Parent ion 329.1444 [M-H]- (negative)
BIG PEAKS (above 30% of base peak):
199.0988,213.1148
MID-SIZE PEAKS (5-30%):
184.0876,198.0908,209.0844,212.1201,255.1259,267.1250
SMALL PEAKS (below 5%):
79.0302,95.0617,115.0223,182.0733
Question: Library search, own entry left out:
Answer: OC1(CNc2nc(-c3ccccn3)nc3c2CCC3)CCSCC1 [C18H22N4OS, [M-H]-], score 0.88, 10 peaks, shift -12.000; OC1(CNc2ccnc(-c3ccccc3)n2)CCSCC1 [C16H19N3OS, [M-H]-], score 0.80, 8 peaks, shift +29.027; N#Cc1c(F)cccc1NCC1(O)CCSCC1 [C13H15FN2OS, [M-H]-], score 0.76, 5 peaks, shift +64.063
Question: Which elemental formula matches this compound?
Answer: C17H22N4OS
Question: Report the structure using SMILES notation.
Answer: C1(O)(CNc2nc(-c3ccccn3)nc(C)c2C)CCSCC1
Question: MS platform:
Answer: Bruker timsTOF Pro 2
Question: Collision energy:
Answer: 40 eV
Question: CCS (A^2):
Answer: 186.4
